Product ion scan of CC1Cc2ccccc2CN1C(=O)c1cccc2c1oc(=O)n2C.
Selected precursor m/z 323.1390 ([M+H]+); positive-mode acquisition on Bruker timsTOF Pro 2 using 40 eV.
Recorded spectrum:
>30%: 176.035 [C9H6NO3+] | 5-30%: 91.055 [C7H7+], 120.045 [C7H6NO+], 131.086 [C10H11+], 148.040 [C8H6NO2+] | <5%: 116.063 [C9H8+], 129.071 [C10H9+]
Collision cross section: 176.2
